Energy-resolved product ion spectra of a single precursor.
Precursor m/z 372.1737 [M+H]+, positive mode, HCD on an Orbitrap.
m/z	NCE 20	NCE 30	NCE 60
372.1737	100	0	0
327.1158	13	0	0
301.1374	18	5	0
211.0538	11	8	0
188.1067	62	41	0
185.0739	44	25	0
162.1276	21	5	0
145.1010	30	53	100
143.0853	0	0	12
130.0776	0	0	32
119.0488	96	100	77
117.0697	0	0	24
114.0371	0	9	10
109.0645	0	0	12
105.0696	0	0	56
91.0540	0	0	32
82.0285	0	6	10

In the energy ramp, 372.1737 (C20H26N3O2S+) starts as the base peak and 145.1010 (C11H13+) ends as it.
Which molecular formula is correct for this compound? C20H25N3O2S. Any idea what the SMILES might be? CCNC(=O)c1cc(NC(=O)N2CCCC2c2cccc(C)c2)c(C)s1.
